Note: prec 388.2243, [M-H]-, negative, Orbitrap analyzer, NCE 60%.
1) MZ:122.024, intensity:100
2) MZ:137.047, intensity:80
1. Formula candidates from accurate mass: C21H31N3O4 (+0.3 ppm), C16H34F3N3O2S (-2.1 ppm), C16H31F4N3O3 (+3.7 ppm), C19H36NO5P (-3.9 ppm), C11H32FN9O3S (-4.4 ppm); 25 CHNOPSFCl formulas within 5 ppm
2. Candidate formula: C21H31N3O4
3. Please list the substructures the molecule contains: methoxy; tertiary amine; urea; benzene ring; piperidine; pyrrolidine
4. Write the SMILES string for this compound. COc1cccc(NC(=O)NC2CC3CCC(C2)N3C2CCOCC2)c1OC
